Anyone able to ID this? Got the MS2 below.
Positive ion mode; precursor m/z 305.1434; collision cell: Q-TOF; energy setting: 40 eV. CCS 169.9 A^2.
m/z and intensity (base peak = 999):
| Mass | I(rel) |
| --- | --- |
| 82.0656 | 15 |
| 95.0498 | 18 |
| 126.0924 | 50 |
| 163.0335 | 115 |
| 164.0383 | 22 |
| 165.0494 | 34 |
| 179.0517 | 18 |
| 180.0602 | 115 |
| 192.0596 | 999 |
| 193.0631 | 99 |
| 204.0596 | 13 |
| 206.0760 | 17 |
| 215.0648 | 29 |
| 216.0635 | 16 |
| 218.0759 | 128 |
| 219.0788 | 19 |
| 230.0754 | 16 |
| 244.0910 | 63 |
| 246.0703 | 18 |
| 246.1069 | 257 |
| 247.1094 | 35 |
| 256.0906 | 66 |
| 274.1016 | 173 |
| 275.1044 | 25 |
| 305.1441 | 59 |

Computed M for [M+H]+: 305.1434 - 1.0073 = 304.1361
The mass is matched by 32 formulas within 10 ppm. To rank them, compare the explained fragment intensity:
C15H20N4OS +1.1 ppm, 91%
C13H22FN2O3P +3.0 ppm, 90%
C14H22ClFN2O2 +2.4 ppm, 87%
C12H18F2N4O3 +4.7 ppm, 87%
C8H17FN10S +6.2 ppm, 85%
Candidate C15H20N4OS preferred (+1.1 ppm, RDBE 8); candidates such as C13H22FN2O3P achieve the same coverage only with more heteroatom kinds.
Which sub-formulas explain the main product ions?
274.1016 C14H16N3OS+, loss of methylamine (CH5N)
256.0906 C14H14N3S+, loss of CH7NO
246.1069 C13H16N3S+, loss of C2H5NO
244.0910 C13H14N3S+, loss of C2H7NO
218.0759 C11H12N3S+, loss of C4H9NO
192.0596 C9H10N3S+, loss of C6H11NO
180.0602 C8H10N3S+, loss of C7H11NO
163.0335 C8H7N2S+, loss of C7H14N2O
126.0924 C7H12NO+, loss of C8H9N3S
For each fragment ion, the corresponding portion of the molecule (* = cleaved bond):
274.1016 *C(=O)C1CCN(c2ncnc3sc(C)c(C)c23)CC1
246.1069 *C1CCN(c2ncnc3sc(C)c(C)c23)CC1
244.0910 *C1CCN(c2ncnc3sc(C)c(C)c23)CC1
180.0602 *N(*)c1ncnc2sc(C)c(C)c12
Structure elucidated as s1c(C)c(C)c2c(N3CCC(C(=O)NC)CC3)ncnc12; its formula is C15H20N4OS.
